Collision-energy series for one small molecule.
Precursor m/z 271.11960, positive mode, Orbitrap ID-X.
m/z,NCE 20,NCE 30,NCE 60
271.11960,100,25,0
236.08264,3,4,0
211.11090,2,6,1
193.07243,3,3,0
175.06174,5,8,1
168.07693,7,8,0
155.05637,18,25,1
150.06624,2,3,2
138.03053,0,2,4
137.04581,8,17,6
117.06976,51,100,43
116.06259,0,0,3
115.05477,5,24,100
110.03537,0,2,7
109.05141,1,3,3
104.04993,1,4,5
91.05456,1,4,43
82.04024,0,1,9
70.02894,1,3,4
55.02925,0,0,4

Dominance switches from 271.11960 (C14H15N4O2+) to 115.05477 (C9H7+) across the collision energy range.
Adduct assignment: [M+H]+
Which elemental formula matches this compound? C14H14N4O2
Give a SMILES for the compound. O=C(NO)c1cnc(NC2(c3ccccc3)CC2)nc1
